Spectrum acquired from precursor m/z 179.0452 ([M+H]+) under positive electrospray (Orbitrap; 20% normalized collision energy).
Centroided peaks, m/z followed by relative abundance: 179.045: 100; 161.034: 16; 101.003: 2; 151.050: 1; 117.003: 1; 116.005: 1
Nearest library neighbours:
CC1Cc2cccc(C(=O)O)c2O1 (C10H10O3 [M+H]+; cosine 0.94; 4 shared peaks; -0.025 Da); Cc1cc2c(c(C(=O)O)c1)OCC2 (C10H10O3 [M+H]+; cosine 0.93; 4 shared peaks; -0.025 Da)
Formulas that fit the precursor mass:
C8H6N2O3 (+0.5 ppm), C6H8F2N2S (+1.7 ppm)
Formula:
C8H6N2O3
The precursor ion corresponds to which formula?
C8H7N2O3+
Which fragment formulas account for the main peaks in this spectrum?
161.034 C8H5N2O2+
Connectivity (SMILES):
O=C(O)c1cccc2[nH]c(=O)[nH]c12
